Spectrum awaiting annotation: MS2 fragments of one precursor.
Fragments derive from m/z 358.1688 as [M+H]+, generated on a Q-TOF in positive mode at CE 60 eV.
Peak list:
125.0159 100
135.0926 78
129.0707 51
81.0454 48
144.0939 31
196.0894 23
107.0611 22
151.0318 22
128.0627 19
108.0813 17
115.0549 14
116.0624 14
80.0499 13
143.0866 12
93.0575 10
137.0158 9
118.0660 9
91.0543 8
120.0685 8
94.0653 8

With [M+H]+ as the ion type, we get M = 358.1688 - 1.0073 = 357.1615.
51 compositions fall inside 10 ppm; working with C20H24ClN3O (+2.1 ppm; RDBE 10).
Key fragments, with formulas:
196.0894 C11H15ClN+, loss of C9H10N2O
144.0939 C11H12+, loss of C9H13ClN3O
129.0707 C10H9+, loss of C10H16ClN3O
125.0159 C7H6Cl+, loss of C13H19N3O; chlorobenzyl
81.0454 C4H5N2+, loss of C16H20ClNO
Likely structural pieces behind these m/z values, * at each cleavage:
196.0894 *N1CCC(c2ccc(Cl)cc2)CC1
125.0159 *C(*)c1ccc(Cl)cc1
81.0454 *Cc1[nH]ncc1*
In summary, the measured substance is CC1c2cn[nH]c2CCC1C(=O)N1CCC(c2ccc(Cl)cc2)CC1, of composition C20H24ClN3O.
